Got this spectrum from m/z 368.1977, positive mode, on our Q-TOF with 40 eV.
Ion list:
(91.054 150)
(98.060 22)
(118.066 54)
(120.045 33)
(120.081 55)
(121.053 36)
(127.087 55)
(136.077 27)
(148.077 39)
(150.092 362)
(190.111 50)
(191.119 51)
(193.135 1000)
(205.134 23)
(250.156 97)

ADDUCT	[M+H]+
FORMULA	C21H25N3O3
SMILES	COc1ccccc1N1CCN(C(=O)CNC(=O)Cc2ccccc2)CC1
